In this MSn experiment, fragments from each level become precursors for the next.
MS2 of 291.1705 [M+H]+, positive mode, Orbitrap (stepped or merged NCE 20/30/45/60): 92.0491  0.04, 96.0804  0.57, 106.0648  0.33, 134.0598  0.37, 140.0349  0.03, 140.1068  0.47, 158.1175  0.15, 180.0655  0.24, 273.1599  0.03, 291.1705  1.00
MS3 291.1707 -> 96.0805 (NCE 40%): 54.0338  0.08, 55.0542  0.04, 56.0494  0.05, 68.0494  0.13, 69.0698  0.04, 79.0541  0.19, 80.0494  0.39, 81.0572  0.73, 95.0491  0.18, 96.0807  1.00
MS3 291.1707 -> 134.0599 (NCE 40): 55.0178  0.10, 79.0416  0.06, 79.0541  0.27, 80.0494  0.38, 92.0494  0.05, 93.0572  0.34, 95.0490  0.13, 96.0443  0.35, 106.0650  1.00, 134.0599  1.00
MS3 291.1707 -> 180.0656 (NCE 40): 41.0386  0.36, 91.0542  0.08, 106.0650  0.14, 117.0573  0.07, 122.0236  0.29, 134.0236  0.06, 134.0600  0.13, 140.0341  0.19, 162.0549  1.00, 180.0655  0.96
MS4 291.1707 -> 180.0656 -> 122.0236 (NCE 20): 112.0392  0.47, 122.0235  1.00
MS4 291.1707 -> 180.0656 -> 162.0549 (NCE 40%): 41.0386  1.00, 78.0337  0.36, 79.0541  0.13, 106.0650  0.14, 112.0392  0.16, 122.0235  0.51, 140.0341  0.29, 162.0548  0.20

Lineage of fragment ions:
C16H23N2O3+ -(C10H13NO3)-> C6H10N+
C16H23N2O3+ -(C8H15NO2)-> C8H8NO+
Question: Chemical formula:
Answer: C16H22N2O3
Question: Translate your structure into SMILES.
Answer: C(CC1CCCN(C(=O)CCc2cccnc2)C1)C(=O)O
